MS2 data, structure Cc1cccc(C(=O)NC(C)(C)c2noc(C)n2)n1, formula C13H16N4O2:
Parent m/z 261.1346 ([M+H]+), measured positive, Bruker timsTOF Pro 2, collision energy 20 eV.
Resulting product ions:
mz:261.1351 int:0.26
mz:177.1030 int:0.71
mz:138.0556 int:0.04
mz:137.0716 int:1.00
mz:125.0717 int:0.16
mz:120.0453 int:0.53
mz:119.0612 int:0.11
mz:110.0611 int:0.02
mz:92.0503 int:0.29
mz:83.0612 int:0.06
CCS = 162.8
